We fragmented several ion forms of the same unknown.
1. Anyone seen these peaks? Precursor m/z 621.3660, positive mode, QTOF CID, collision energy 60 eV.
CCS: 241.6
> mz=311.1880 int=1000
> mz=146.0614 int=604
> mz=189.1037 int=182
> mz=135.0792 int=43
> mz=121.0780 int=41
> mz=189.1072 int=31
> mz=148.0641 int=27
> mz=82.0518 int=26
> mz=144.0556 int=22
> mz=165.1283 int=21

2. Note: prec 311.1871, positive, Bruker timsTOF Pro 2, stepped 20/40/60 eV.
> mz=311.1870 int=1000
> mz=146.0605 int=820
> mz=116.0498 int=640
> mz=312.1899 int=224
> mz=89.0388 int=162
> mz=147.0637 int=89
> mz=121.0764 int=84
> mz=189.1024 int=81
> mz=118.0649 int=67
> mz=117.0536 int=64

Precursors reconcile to 310.1794 from 621.3660 as [2M+H]+; 310.1798 from 311.1871 as [M+H]+.
- Chemical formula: C18H22N4O
- Give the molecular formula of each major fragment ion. from the [2M+H]+ precursor, 311.1880 C18H23N4O+, 189.1037 C11H13N2O+, 146.0614 C9H8NO+, 135.0792 C9H11O+, 121.0780 C7H9N2+
- Annotated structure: COc1ccc(C#N)cc1CN(C)CC1CCc2nccn2C1
